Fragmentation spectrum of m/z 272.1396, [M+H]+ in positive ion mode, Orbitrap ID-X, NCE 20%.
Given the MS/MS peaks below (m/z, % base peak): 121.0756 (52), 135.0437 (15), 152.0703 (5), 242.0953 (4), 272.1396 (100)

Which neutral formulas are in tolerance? C7H19ClFN7O (-0.1 ppm), C15H17N3O2 (+0.9 ppm), C9H23Cl2N5 (-2.7 ppm), C10H18ClN7 (+4.1 ppm); 9 CHNOPSFCl formulas within 5 ppm. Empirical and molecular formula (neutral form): C15H17N3O2. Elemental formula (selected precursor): C15H18N3O2+. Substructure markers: 135.0437 = methylenedioxybenzyl or methoxybenzoyl. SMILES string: COc1cccc(C(=O)NC2CCc3nc[nH]c3C2)c1.
